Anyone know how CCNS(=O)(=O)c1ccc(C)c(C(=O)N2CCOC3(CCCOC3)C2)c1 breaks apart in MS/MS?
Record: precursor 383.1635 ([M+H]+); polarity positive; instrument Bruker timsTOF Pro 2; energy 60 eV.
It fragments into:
{mz=65.040 ab=47, mz=77.040 ab=118, mz=79.056 ab=229, mz=89.040 ab=755, mz=91.055 ab=693, mz=97.065 ab=328, mz=106.065 ab=126, mz=107.050 ab=196, mz=119.050 ab=730, mz=119.074 ab=142, mz=134.097 ab=1000, mz=135.045 ab=148, mz=150.093 ab=70, mz=153.001 ab=77, mz=183.012 ab=341, mz=226.054 ab=204}
